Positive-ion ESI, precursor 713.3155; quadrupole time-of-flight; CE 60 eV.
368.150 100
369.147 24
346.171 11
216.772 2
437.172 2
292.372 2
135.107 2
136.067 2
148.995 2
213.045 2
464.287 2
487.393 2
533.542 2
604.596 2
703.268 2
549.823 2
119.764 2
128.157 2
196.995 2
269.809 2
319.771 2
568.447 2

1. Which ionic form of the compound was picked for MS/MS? [2M+Na]+
2. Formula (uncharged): C17H23N5OS
3. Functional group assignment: amide, tertiary amine, pyridine, piperazine, thiazole
4. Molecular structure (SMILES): CCc1nc(C)c(C(=O)Nc2ccc(N3CCN(C)CC3)cn2)s1
5. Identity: 2-ethyl-4-methyl-N-[5-(4-methylpiperazin-1-yl)pyridin-2-yl]-1,3-thiazole-5-carboxamide
